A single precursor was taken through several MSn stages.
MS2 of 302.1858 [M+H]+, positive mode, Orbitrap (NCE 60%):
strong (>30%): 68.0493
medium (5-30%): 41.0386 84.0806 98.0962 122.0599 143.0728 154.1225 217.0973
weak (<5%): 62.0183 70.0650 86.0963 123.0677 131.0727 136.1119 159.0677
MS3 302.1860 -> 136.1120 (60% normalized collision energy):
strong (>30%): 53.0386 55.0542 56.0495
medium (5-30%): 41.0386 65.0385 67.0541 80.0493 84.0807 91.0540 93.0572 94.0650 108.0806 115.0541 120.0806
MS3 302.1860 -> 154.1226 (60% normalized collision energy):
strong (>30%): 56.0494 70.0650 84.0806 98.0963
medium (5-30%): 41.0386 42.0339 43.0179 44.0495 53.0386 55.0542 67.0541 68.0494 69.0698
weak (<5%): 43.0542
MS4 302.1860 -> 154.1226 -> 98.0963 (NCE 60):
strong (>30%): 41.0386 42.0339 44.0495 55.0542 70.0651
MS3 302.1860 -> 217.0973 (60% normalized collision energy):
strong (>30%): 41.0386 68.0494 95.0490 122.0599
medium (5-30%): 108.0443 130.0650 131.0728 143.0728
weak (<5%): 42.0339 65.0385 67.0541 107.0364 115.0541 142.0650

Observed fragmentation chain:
C17H24N3O2+ -(C8H10N2O2)-> C9H14N+
C17H24N3O2+ -(C5H11N)-> C12H13N2O2+
From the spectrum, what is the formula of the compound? C17H23N3O2. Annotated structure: COc1ccc(NC(=O)NCC#CCN2CCCCC2)cc1.
